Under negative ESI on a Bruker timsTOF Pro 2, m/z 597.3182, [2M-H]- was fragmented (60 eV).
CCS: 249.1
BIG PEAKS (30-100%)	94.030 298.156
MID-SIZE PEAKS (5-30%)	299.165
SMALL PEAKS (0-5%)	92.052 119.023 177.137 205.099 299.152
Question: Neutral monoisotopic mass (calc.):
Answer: 299.1634
Question: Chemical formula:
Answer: C17H21N3O2
Question: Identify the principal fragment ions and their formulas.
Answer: 298.156 C17H20N3O2-, 205.099 C11H13N2O2-, 119.023 C6H3N2O-, 94.030 C5H4NO-
Question: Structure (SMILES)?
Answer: CC(C)C(CNC(=O)c1ccc(O)nc1)Nc1ccccc1
